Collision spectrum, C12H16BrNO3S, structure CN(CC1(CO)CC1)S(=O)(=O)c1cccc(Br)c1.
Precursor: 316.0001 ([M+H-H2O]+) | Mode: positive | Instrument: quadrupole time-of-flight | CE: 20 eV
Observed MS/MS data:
MODERATE [5-30%]: [97.089 [C6H11N+]	249.954 [C7H9BrNO2S+]	96.081 [C6H10N+]]
MAJOR [>30%]: [218.912 [C6H4BrO2S+]	316.001 [C12H15BrNO2S+]	154.950 [C6H4Br+]]
